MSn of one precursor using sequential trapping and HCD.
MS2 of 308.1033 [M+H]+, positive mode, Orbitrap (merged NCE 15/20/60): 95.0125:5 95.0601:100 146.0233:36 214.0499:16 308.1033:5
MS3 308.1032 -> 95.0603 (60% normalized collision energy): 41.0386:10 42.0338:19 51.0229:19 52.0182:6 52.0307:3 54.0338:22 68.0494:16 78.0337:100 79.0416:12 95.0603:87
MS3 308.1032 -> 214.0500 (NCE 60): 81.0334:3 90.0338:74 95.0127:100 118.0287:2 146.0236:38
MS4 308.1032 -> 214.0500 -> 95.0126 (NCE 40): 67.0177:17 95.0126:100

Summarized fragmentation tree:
C17H14N3O3+ -(C12H7NO3)-> C5H7N2+
C17H14N3O3+ -(C5H6N2)-> C12H8NO3+ -(C7H5NO)-> C5H3O2+
FORMULA	C17H13N3O3
SMILES	O=C(Nc1ccccc1C(=O)Nc1ccncc1)c1ccco1
